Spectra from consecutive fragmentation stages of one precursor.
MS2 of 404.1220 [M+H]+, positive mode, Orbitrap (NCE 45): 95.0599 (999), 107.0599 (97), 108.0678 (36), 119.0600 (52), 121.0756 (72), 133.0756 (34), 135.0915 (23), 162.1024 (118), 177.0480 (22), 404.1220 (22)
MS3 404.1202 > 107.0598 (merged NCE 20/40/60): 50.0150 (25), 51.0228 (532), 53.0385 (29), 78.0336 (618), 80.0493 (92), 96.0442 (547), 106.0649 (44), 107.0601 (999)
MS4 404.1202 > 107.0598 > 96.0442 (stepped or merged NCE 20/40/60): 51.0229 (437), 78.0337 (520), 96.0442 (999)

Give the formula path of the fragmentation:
C18H22N5O2S2+ -(C12H15N3O2S2)-> C6H7N2+
- What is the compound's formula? C18H21N5O2S2
- Any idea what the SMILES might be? C1CN(c2ccccn2)CCN1S(=O)(=O)c1cc(-c2ccnn2CC)cs1
- What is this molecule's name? 1-{[4-(1-ETHYL-1H-PYRAZOL-5-YL)THIOPHEN-2-YL]SULFONYL}-4-(PYRIDIN-2-YL)PIPERAZINE
